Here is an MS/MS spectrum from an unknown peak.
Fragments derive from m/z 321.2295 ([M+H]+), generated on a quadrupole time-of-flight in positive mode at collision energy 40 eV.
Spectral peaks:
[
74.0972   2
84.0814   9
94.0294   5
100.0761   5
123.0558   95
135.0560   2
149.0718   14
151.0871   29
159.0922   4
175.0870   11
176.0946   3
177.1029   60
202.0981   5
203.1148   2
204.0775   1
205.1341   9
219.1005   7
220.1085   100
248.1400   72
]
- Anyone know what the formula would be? C17H28N4O2
- Any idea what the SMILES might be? CCOc1cccc(N2CCC(NC(=O)N(C)C(C)C)CC2)n1
